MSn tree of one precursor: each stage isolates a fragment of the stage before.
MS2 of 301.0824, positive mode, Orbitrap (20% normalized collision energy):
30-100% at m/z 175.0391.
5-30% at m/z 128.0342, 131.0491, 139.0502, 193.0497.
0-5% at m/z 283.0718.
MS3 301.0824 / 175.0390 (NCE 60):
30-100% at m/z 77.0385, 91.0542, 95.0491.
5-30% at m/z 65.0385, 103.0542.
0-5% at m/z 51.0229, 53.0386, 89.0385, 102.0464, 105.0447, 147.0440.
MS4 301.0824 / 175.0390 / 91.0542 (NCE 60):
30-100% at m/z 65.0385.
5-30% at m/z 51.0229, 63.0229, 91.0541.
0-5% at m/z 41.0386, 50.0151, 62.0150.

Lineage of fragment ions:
C15H13N2O5+, minus C5H6N2O2 gives C10H7O3+, minus C3O3 gives C7H7+
- Which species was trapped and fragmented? [M+H]+
- What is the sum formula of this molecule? C15H12N2O5
- Structure, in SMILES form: Cc1ocnc1C(=O)NCc1c(C(=O)O)oc2ccccc12
